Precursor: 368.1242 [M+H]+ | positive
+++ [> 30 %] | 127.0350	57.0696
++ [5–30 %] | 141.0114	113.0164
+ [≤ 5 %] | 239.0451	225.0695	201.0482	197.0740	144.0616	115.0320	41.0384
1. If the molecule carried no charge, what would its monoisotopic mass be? 367.1166
2. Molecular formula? C17H19F2N3O2S
3. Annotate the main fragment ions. 197.0740 C9H13N2OS+, 141.0114 C5H5N2OS+, 127.0350 C7H5F2+, 113.0164 C4H5N2S+, 57.0696 C4H9+
4. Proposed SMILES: CC(C)(C)C(=O)Nc1nc(CC(=O)NCc2c(F)cccc2F)cs1
5. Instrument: Orbitrap ID-X
6. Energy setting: 60% (normalized)
